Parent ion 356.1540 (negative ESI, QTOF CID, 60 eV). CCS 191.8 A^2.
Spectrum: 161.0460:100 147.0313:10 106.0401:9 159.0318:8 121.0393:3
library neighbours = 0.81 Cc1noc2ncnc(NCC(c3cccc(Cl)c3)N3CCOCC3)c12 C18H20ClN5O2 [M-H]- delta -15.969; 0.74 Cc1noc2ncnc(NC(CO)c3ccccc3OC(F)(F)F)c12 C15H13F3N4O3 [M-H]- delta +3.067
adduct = [M-H]-
formula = C18H20FN5O2
fragments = 161.0460 C7H5N4O-, 147.0313 C6H3N4O-, 106.0401 C5H4N3-
rdbe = 11
groups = tertiary amine, benzene ring, morpholine, pyrimidine, aryl fluoride
smiles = O1CCN(C(CNc2ncnc3onc(C)c23)c2ccc(F)cc2)CC1
name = N-[2-(4-fluorophenyl)-2-(morpholin-4-yl)ethyl]-3-methyl-[1,2]oxazolo[5,4-d]pyrimidin-4-amine
